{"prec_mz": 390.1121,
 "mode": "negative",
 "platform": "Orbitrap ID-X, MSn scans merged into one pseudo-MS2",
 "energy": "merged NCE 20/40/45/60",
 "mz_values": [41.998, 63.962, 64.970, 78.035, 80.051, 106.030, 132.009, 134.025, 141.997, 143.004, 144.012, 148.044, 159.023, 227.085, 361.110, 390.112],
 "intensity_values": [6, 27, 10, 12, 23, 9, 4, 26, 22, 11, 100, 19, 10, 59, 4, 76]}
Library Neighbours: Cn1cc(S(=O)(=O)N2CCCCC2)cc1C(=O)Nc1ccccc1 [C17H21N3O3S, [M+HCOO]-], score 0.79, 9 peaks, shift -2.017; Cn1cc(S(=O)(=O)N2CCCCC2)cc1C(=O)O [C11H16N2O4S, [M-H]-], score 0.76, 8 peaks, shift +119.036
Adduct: [M-H]-
Candidate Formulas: C21H26ClNS2 (-0.4 ppm), C11H24ClFN5O5P (+1.6 ppm), C18H21N3O5S (-2.1 ppm), C14H23ClN5O4P (+4.5 ppm); 68 CHNOPSFCl formulas within 5 ppm
Formula: C18H21N3O5S
Precursor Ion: C18H20N3O5S-
Fragments: 227.085 C10H15N2O2S-, 148.044 C5H10NO2S-, 144.012 C5H6NO2S-, 141.997 C5H4NO2S-, 134.025 C7H4NO2-, 80.051 C5H6N-, 78.035 C5H4N-, 63.962 O2S-
Smiles: Cn1cc(S(=O)(=O)N2CCCCC2)cc1C(=O)Nc1ccc2c(c1)OCO2
